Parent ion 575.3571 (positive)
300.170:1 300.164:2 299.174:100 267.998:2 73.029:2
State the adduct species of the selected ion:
[2M+Na]+
State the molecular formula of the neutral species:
C16H24N2O2
Assign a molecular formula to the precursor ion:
C32H48N4NaO4+
Assign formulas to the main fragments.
299.174 C16H24N2NaO2+
What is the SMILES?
COc1cc(CNC(=O)NCC2CC2(C)C)ccc1C
Compound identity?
3-[(2,2-dimethylcyclopropyl)methyl]-1-[(3-methoxy-4-methylphenyl)methyl]urea
Instrument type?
Bruker timsTOF Pro 2
Which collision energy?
60 eV
CCS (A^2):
241.2
